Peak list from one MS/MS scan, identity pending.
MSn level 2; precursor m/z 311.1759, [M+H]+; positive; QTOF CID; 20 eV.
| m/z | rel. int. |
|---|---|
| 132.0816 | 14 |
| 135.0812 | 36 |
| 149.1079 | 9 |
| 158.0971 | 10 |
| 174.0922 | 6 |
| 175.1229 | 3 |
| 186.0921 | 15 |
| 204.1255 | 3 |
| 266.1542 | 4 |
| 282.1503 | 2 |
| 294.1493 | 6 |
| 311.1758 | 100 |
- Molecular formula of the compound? C19H22N2O2
- Functional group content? amide; secondary amine; benzene ring
- Enter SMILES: Cc1cccc(OC(C)C(=O)Nc2cccc3c2CCNC3)c1
